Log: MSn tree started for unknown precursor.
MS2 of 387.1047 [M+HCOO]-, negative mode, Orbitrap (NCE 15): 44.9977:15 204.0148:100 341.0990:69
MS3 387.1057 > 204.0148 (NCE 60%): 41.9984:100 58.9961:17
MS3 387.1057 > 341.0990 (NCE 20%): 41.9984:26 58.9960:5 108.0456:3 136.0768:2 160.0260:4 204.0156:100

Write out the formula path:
C16H23N2O5S2- -(C9H13NO3)-> C7H10NO2S2-
C16H23N2O5S2- -(CH2O2)-> C15H21N2O3S2-
Deduce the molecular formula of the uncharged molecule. C15H22N2O3S2
What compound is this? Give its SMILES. CCOc1ccccc1NC(=O)NCC1(O)CSCCSC1
